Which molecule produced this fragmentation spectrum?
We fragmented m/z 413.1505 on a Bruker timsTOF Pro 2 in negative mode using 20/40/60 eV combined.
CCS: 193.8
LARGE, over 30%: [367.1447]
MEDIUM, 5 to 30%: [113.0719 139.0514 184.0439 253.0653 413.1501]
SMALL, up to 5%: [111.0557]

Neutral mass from [M+HCOO]-: 413.1505 - 44.9982 = 368.1523 Da.
Mass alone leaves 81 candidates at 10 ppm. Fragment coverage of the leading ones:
C14H18F2N8O2 +0.6 ppm, 100%
C16H24N4O4S +1.3 ppm, 100%
C19H20F4N2O +3.0 ppm, 100%
Both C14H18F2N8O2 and C16H24N4O4S rationalize the MS/MS pattern to the same extent, and the correct formula is C16H24N4O4S (+1.3 ppm, RDBE 7).
Explaining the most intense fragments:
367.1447 C16H23N4O4S-, loss of formic acid from the adduct (CH2O2)
253.0653 C11H13N2O3S-, loss of C6H12N2O3
184.0439 C8H10NO2S-, loss of C9H15N3O4
139.0514 C6H7N2O2-, loss of C11H18N2O4S
113.0719 C5H9N2O-, loss of C12H16N2O5S
Which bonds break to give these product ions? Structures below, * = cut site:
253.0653 *C(=O)NC(C)c1ccc(S(=O)(=O)N(C)C)cc1
184.0439 *c1ccc(S(=O)(=O)N(C)C)cc1
139.0514 *C(=O)NCC1CCC(=O)N1
113.0719 *NCC1CCC(=O)N1
The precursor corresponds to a C16H24N4O4S species with structure CC(NC(=O)NCC1CCC(=O)N1)c1ccc(S(=O)(=O)N(C)C)cc1.
